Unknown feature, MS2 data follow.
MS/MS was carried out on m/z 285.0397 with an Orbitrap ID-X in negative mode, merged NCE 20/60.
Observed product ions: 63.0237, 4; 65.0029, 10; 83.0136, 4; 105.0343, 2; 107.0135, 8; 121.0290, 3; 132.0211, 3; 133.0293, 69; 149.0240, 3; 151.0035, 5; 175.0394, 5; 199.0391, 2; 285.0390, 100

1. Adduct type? [M+HCOO]-
2. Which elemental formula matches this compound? C14H8O4
3. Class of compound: Anthracenes / Anthraquinones
4. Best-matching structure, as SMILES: Oc1cccc2c1C(=O)c1c(O)cccc1C2=O
5. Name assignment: danthron
